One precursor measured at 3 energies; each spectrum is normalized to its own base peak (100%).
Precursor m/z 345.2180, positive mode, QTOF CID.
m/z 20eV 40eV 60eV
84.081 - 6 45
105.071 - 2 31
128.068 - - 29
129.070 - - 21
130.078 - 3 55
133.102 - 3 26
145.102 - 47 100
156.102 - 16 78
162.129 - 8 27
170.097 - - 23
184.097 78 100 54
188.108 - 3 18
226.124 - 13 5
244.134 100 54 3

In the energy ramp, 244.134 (C15H18NO2+) starts as the base peak and 145.102 (C11H13+) ends as it.
1. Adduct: [M+H]+
2. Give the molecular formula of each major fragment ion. 244.134 C15H18NO2+; 226.124 C15H16NO+; 188.108 C12H14NO+; 184.097 C9H14NO3+; 170.097 C12H12N+; 162.129 C11H16N+; 156.102 C8H14NO2+; 145.102 C11H13+
3. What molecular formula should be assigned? C20H28N2O3
4. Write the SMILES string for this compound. C(CC(=O)N1CCC(O)CC1)C(=O)N1CCc2c(C)cc(C)cc2C1
5. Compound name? 1-(5,7-dimethyl-1,2,3,4-tetrahydroisoquinolin-2-yl)-4-(4-hydroxypiperidin-1-yl)butane-1,4-dione
